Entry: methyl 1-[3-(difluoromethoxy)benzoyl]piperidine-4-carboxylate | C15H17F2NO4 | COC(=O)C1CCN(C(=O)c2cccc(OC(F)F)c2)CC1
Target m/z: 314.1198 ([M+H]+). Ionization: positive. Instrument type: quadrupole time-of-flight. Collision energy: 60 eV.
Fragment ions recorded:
abundant [> 30 %]:
95.0296 [C6H4F+]
less abundant [5–30 %]:
171.0294, 143.0306 [C7H5F2O+], 115.0359 [C6H5F2+], 92.0261 [C6H4O+], 75.0236, 74.0155 [C6H2+]
low abundance [≤ 5 %]:
161.0412, 121.0289 [C7H5O2+]
